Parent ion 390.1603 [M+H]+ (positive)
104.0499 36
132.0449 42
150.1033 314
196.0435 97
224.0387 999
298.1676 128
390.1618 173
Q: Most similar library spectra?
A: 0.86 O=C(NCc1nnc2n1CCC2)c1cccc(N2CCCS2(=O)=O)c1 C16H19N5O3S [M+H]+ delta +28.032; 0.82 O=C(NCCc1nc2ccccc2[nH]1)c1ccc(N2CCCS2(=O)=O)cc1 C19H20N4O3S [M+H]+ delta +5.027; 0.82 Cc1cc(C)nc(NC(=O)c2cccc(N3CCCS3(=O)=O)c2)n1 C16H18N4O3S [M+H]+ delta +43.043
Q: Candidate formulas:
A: C12H22F3N5O6 (+2.1 ppm), C18H23N5O3S (+2.2 ppm), C16H20FN9S (-4.2 ppm); 103 CHNOPSFCl formulas within 10 ppm
Q: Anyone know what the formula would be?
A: C18H23N5O3S
Q: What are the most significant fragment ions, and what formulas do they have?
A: 298.1676 C16H20N5O+, 224.0387 C10H10NO3S+, 196.0435 C9H10NO2S+, 150.1033 C8H12N3+, 132.0449 C8H6NO+
Q: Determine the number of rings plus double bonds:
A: 10
Q: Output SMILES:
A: S1(=O)(=O)CCCN1c1cccc(C(=O)NCc2nnc3n2CCCCC3)c1
Q: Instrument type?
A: Bruker timsTOF Pro 2
Q: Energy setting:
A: 40 eV
Q: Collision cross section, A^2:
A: 194.1
